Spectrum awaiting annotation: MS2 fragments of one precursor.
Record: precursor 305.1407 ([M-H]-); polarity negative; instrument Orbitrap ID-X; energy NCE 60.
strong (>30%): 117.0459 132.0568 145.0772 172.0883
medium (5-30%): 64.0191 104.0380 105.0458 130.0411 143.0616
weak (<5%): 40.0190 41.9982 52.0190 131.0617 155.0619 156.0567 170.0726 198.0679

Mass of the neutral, [M-H]- basis: 305.1407 + 1.0073 = 306.1480 Da
Taking C18H18N4O from the 15 candidates at 5 ppm (-0.3 ppm error, RDBE 12).
Sub-formulas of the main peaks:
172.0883 C10H10N3-, loss of C8H7NO
145.0772 C9H9N2-, loss of C9H8N2O
143.0616 C9H7N2-, loss of C9H10N2O
132.0568 C7H6N3-, loss of C11H11NO
117.0459 C7H5N2-, loss of C11H12N2O
105.0458 C6H5N2-, loss of C12H12N2O
64.0191 C4H2N-, loss of C14H15N3O
Which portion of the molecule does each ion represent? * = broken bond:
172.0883 *CCC(*)Nc1cc(C)c(C#N)cn1
132.0568 *Nc1cc(C)c(C#N)cn1
117.0459 *c1cc(C)c(C#N)cn1
105.0458 *Nc1cc(C)c(*)cn1
Annotation: Cc1cc(NC2CCC(=O)NC2c2ccccc2)ncc1C#N, C18H18N4O
